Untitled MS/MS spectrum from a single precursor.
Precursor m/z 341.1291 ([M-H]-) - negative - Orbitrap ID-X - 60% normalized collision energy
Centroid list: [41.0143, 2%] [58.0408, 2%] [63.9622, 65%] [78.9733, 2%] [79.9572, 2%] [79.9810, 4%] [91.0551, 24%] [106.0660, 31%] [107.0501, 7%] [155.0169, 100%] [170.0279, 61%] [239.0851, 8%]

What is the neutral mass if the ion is [M-H]-? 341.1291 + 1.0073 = 342.1364 Da.
5 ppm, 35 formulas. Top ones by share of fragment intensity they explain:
C14H22N4O4S +0.6 ppm, 100%
C11H23FN4O5S -2.8 ppm, 97%
C9H23ClN8O2S +3.1 ppm, 99%
C12H27N2O5PS -4.2 ppm, 97%
m/z 79.9572 -> O3S- (from C14H22N4O4S); no match within C9H23ClN8O2S.
C14H22N4O4S is favoured by the fragmentation data (+0.6 ppm; RDBE 6).
Interpreting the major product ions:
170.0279 C7H8NO2S-, loss of C7H13N3O2
155.0169 C7H7O2S-, loss of C7H14N4O2
91.0551 C7H7-, loss of C7H14N4O4S
79.9810 H2NO2S-, loss of C14H19N3O2
63.9622 O2S-, loss of C14H21N4O2
Here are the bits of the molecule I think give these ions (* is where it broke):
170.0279 *NS(=O)(=O)c1ccc(C)cc1
155.0169 *S(=O)(=O)c1ccc(C)cc1
91.0551 *c1ccc(C)cc1
79.9810 *NS(*)(=O)=O
We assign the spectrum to Tame, formula C14H22N4O4S, SMILES COC(=O)C(CCCN=C(N)N)NS(=O)(=O)c1ccc(C)cc1.
Can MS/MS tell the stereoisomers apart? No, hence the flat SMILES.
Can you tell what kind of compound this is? Organic acids and derivatives > Carboxylic acids and derivatives > Amino acids, peptides, and analogues
